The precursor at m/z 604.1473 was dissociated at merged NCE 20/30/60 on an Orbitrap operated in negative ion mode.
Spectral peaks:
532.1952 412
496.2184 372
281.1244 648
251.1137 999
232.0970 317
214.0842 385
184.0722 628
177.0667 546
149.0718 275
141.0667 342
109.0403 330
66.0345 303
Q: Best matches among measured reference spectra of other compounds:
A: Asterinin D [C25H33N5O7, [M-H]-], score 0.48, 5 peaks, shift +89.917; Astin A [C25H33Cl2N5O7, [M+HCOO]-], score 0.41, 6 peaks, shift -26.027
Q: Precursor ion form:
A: [M+Cl]-
Q: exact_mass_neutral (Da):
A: 569.1808
Q: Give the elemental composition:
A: C25H33Cl2N5O6
Q: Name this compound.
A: actinc
Q: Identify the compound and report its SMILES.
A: C1(=O)C(CC)NC(=O)CC(c2ccccc2)NC(=O)C(CO)NC(=O)C(CC)NC(=O)C2C(Cl)C(Cl)CN12
